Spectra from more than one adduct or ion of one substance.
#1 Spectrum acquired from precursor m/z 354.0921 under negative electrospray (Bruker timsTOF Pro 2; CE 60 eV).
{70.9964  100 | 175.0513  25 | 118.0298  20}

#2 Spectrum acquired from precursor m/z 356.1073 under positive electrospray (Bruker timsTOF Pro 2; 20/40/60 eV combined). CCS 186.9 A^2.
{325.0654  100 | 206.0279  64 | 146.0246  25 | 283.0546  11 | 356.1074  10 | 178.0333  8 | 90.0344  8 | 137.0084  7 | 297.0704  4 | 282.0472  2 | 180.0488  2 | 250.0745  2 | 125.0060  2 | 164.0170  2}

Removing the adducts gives 355.0994 from 354.0921 as [M-H]-; 355.1000 from 356.1073 as [M+H]+.
1. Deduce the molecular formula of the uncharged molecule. C18H17N3O3S
2. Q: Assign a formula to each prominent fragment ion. from the [M-H]- precursor, 175.0513 C9H7N2O2-; 118.0298 C7H4NO-
3. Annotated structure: CNC(=O)c1ccccc1NC(=O)c1sc(-c2ccc(C)o2)nc1C
